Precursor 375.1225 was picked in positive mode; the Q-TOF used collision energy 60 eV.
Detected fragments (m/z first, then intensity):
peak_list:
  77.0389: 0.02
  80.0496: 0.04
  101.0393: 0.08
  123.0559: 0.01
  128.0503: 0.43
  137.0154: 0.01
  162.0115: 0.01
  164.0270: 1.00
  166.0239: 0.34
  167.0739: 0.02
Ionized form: [M+H]+
Molecule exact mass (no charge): 374.1146
What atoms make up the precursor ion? C18H20ClN4O3+
What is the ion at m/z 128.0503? C9H6N+
Which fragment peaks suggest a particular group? 77.0389 = phenyl
MolecularFormula: C18H19ClN4O3
Propose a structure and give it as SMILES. COC1CC(c2nnc(C)o2)N(C(=O)Cn2ccc3ccc(Cl)cc32)C1
